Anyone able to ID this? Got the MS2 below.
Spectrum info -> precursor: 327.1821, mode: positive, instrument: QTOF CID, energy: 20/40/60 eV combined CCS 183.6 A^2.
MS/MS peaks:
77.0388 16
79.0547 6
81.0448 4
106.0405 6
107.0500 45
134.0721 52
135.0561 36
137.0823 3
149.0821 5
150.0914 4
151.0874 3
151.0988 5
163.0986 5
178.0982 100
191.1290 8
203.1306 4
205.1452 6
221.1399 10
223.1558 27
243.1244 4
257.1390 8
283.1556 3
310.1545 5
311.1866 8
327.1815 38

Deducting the [M+H]+ adduct from the precursor gives 327.1821 - 1.0073 = 326.1748 Da.
Mass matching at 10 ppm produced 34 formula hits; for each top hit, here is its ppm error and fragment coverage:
C18H22N4O2 +1.7 ppm, 100%
C15H23FN4O3 -1.8 ppm, 97%
C11H19FN10O +6.4 ppm, 100%
Tie-break: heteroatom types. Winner C18H22N4O2 (+1.7 ppm, RDBE 10); runner-up C11H19FN10O needs more element kinds.
Peak-by-peak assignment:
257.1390 C14H17N4O+, loss of C4H6O
221.1399 C11H17N4O+, loss of C7H6O
191.1290 C10H15N4+, loss of C8H8O2
178.0982 C9H12N3O+, loss of C9H11NO
135.0561 C7H7N2O+, loss of C11H16N2O
134.0721 C7H8N3+, loss of C11H15NO2
107.0500 C7H7O+, loss of C11H16N4O
106.0405 C5H4N3+, loss of C13H19NO2
77.0388 C6H5+, loss of C12H18N4O2; phenyl
Fragment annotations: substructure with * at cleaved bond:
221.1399 *C1CN(C(=O)c2n[nH]c3c2CCC3)CCN1
135.0561 *C(=O)c1n[nH]c2c1CCC2
107.0500 *c1ccccc1OC
77.0388 *c1ccccc1*
The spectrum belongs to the C18H22N4O2 compound COc1ccccc1C1CN(C(=O)c2n[nH]c3c2CCC3)CCN1.
